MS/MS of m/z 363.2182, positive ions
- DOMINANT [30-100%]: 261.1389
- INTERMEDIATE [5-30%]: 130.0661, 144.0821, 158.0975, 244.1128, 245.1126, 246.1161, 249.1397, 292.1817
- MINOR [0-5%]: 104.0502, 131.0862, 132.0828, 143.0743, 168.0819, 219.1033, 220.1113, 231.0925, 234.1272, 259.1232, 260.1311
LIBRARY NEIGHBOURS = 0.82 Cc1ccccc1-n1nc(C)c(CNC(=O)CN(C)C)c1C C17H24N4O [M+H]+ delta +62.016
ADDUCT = [M+H]+
FORMULA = C22H26N4O
FRAGMENTS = 292.1817 C19H22N3+; 261.1389 C18H17N2+; 249.1397 C17H17N2+; 246.1161 C17H14N2+; 244.1128 C18H14N+
SMILES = CN(Cc1cn(-c2ccccc2)nc1-c1ccc(C)c(C)c1)C(=O)NCC
INSTRUMENT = Bruker timsTOF Pro 2
COLLISION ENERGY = 40 eV
CCS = 198.7
